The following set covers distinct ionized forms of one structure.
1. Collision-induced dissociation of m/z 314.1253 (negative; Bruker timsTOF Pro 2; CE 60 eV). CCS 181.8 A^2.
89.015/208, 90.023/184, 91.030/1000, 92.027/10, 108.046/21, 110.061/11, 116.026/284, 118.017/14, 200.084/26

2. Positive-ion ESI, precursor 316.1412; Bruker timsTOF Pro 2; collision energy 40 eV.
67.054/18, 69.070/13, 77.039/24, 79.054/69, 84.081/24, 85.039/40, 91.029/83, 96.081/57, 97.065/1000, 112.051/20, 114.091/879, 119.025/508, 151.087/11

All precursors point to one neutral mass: 315.1326 from 314.1253 as [M-H]-, 315.1339 from 316.1412 as [M+H]+.
Assigned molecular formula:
C15H17N5O3
Formula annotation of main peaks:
from the [M+H]+ precursor, 119.025 C6H3N2O+, 114.091 C6H12NO+, 97.065 C6H9O+, 91.029 C5H3N2+, 79.054 C6H7+
In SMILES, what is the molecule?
Cc1noc(C(NC(=O)c2ccc(C#N)[nH]2)C2CCOCC2)n1
